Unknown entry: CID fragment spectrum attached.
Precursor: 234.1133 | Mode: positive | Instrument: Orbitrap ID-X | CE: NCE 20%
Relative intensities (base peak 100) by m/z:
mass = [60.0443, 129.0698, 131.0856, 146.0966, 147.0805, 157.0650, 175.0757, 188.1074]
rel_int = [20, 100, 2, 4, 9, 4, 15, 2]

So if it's [M+H]+, the molecule itself is 234.1133 - 1.0073 = 233.1060 Da.
Q: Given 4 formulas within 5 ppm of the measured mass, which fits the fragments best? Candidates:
C6H15N7OS +0.6 ppm, 23%
C10H16FNO4 -1.3 ppm, 13%
C13H15NO3 +3.6 ppm, 100%
m/z 129.0698 unexplained by C6H15N7OS; explained by C13H15NO3 as C10H9+.
C13H15NO3 (+3.6 ppm, RDBE 7) gives the best fit to the product ions.
Main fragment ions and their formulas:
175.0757 C11H11O2+, loss of C2H5NO
157.0650 C11H9O+, loss of C2H7NO2
147.0805 C10H11O+, loss of C3H5NO2
146.0966 C10H12N+, loss of C3H4O3
129.0698 C10H9+, loss of C3H7NO3
60.0443 C2H6NO+, loss of C11H10O2
What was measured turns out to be CC(=O)NC1(C(=O)O)CCCc2ccccc21, i.e. C13H15NO3.
Compound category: Benzenoids / Naphthalenes
